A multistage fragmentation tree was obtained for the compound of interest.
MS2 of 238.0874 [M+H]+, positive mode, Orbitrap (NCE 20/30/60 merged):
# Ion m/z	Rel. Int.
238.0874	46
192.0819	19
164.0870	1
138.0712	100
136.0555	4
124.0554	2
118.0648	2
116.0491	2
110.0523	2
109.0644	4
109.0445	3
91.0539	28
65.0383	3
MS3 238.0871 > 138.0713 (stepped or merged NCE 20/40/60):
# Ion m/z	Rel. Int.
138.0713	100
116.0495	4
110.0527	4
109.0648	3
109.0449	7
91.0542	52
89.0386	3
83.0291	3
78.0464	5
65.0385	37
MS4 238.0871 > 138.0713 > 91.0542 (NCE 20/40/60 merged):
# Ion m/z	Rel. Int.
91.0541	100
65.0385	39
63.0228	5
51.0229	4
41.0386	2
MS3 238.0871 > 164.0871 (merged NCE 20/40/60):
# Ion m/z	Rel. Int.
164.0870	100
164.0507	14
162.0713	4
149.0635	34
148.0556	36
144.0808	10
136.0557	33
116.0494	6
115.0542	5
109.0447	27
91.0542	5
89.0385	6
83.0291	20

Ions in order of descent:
C12H13FNO3+ -(C4H4O3)-> C8H9FN+ -(CH2FN)-> C7H7+
C12H13FNO3+ -(C2H2O3)-> C10H11FN+
{"formula": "C12H12FNO3", "smiles": "Fc1cc(C)ccc1N1CC(C(=O)O)CC1=O", "name": "1-(2-fluoro-4-methylphenyl)-5-oxopyrrolidine-3-carboxylic acid"}
